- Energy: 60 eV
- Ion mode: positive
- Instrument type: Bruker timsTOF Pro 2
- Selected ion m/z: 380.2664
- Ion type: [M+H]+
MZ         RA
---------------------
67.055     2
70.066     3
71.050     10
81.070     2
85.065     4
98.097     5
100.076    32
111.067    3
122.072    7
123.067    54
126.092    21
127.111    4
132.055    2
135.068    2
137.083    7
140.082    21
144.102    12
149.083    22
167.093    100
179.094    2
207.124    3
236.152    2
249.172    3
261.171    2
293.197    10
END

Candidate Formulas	C19H33N5O3 (+2.1 ppm), C17H35F2N5S (+2.6 ppm), C19H41NO2S2 (+3.3 ppm), C19H36ClF2N3 (+6.7 ppm); 18 CHNOPSFCl formulas within 10 ppm
Formula	C19H33N5O3
Fragments	167.093 C7H11N4O+, 149.083 C7H9N4+, 126.092 C7H12NO+, 123.067 C5H7N4+, 100.076 C5H10NO+
Rdbe	6
Groups	alcohol; tertiary amine; morpholine; pyrimidine
Smiles	n1cnc(NCC(O)CN2CCOCC2)cc1NC1CCCOC1C(C)C
Name	1-(morpholin-4-yl)-3-[(6-{[2-(propan-2-yl)oxan-3-yl]amino}pyrimidin-4-yl)amino]propan-2-ol
